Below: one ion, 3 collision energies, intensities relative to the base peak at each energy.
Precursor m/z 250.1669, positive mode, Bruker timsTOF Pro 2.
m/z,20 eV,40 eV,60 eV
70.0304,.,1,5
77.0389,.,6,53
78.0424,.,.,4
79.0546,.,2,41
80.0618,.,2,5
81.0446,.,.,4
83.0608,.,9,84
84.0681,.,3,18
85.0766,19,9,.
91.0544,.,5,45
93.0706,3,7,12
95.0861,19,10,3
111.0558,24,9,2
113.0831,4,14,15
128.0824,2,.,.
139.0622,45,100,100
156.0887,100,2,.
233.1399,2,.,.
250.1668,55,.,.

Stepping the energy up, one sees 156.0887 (C5H10N5O+) lose its lead to 139.0622 (C5H7N4O+).
Adduct	[M+H]+
Fragments	156.0887 C5H10N5O+; 139.0622 C5H7N4O+; 113.0831 C4H9N4+; 111.0558 C5H7N2O+; 95.0861 C7H11+; 93.0706 C7H9+; 91.0544 C7H7+; 85.0766 C4H9N2+
Formula	C12H19N5O
Smiles	Cc1c(NC(=O)NC2CC3(CCC3)C2)nnn1C
